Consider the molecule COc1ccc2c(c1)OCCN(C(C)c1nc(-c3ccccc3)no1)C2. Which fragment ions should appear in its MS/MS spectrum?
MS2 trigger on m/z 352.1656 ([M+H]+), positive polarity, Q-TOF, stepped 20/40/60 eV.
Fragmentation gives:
m/z 70.0674   104 "C4H8N+" / 105.0715   68 "C8H9+" / 135.0829   63 "C9H11O+" / 137.0575   89 / 148.0541   84 "C9H8O2+" / 206.1188   999 "C12H16NO2+" / 216.1175   72.
CCS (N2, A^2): 258.8
